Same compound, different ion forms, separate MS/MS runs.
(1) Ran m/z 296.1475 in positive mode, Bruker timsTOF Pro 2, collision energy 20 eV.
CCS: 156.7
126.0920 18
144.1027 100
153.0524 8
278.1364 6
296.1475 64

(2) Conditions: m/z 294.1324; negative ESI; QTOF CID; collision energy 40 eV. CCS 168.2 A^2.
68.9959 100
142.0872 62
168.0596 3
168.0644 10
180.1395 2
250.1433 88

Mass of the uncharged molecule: 295.1402 from 296.1475 as [M+H]+, 295.1397 from 294.1324 as [M-H]-.
Q: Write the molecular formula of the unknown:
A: C13H20F3NO3
Q: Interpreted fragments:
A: from the [M-H]- precursor, 250.1433 C12H19F3NO-, 168.0644 C6H9F3NO-, 142.0872 C7H12NO2-, 68.9959 CF3-
Q: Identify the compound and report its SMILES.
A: FC(F)(F)C(C)(C)CC(=O)N1CCCC(C(=O)O)C1C
